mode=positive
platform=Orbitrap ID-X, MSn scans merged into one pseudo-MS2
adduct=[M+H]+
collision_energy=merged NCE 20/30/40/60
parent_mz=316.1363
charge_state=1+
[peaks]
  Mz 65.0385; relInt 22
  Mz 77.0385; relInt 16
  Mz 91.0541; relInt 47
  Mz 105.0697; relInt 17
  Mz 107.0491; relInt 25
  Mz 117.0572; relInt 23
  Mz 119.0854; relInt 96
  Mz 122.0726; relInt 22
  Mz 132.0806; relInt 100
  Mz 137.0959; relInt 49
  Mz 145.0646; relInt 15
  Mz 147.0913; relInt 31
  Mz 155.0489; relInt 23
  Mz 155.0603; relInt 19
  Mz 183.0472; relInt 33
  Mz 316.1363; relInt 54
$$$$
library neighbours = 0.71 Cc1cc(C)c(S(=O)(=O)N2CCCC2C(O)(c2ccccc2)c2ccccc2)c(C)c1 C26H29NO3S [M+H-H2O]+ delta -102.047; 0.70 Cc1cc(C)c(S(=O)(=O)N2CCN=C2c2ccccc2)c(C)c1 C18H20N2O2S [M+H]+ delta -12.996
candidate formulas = C8H19F2N7O2S (+0.4 ppm), C18H21NO2S (-0.9 ppm), C9H23FN5O2PS (-1.2 ppm), C13H24F3NS2 (-3.8 ppm), C9H21N3O9 (+3.9 ppm); 19 CHNOPSFCl formulas within 5 ppm
formula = C18H21NO2S
fragments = 132.0806 C9H10N+, 119.0854 C9H11+, 91.0541 C7H7+
diagnostic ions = 91.0541 = benzyl/tropylium, 77.0385 = phenyl
smiles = Cc1ccc(S(=O)(=O)N2CCc3ccccc3C2)c(C)c1C
